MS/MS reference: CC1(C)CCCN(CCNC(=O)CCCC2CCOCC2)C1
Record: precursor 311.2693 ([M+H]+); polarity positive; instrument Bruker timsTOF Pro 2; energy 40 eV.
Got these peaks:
198.1495 100
98.0605 13
114.1283 13
180.1390 9
95.0857 8
140.1443 5
136.1122 4
137.0960 3
